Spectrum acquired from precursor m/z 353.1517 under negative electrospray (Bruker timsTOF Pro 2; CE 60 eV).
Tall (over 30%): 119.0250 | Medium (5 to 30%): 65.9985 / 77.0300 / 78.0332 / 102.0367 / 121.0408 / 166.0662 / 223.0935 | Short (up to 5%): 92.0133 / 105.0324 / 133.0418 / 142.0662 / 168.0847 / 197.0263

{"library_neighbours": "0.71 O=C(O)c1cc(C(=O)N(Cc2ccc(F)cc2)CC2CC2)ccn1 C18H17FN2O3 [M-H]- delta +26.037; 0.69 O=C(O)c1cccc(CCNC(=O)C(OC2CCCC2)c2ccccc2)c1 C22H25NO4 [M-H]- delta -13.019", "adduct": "[M-H]-", "candidate_formulas": "C20H28ClFS (+1.5 ppm), C20H22N2O4 (+2.9 ppm), C14H27ClN2O6 (+9.1 ppm); 65 CHNOPSFCl formulas within 10 ppm", "formula": "C20H22N2O4", "fragments": "168.0847 C12H10N-; 133.0418 C7H5N2O-; 102.0367 C7H4N-; 77.0300 C5H3N-", "smiles": "O=C(O)c1cc(C(=O)N(Cc2ccccc2)CC2CCOCC2)ccn1"}
